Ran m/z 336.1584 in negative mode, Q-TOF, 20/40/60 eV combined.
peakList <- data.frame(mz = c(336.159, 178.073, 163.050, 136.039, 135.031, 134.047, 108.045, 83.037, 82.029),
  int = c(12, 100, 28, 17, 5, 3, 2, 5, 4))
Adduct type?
[M-H]-
What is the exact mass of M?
337.1651
Neutral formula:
C17H19N7O
What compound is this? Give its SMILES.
c12ccccc1nc(C(CC)Nc1cc(COC)nc3ncnn13)[nH]2
